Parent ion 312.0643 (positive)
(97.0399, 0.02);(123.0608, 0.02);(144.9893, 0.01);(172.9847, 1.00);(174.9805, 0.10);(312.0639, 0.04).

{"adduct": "[M+H]+", "formula": "C13H14FN3OS2", "fragments": "172.9847 C5H5N2OS2+", "smiles": "C(=O)(CSc1nnc(C)s1)NCCc1ccccc1F", "instrument": "Bruker timsTOF Pro 2", "collision_energy": "20 eV", "ccs": "167.5"}
